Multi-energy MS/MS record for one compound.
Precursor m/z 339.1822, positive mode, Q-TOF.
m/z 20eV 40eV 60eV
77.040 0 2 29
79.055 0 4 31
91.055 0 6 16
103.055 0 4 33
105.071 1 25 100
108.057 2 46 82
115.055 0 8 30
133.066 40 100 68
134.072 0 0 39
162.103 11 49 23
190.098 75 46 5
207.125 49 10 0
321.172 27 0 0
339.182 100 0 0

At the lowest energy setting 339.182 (C19H23N4O2+) is the base peak; at the highest, 105.071 (C8H9+) is.
Q: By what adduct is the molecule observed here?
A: [M+H]+
Q: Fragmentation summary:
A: 321.172 C19H21N4O+, 207.125 C10H15N4O+, 190.098 C10H12N3O+, 162.103 C9H12N3+, 134.072 C7H8N3+, 133.066 C9H9O+, 115.055 C9H7+, 108.057 C5H6N3+
Q: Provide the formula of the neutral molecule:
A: C19H22N4O2
Q: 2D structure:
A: O=C(NC1c2ccccc2CC1O)C1CCN(c2cnccn2)CC1
